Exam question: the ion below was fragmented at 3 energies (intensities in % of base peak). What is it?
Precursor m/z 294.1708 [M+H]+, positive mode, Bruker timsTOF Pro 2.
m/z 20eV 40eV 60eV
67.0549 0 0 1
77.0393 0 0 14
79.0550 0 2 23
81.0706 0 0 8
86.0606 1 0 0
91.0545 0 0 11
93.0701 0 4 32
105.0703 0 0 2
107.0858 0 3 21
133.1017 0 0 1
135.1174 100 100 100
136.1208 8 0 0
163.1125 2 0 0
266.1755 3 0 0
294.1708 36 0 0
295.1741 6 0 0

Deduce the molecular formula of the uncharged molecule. C16H23NO4. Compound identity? (2S,4R)-1-(adamantane-1-carbonyl)-4-hydroxypyrrolidine-2-carboxylic acid. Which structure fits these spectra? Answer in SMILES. O=C(O)C1CC(O)CN1C(=O)C12CC3CC(CC(C3)C1)C2.
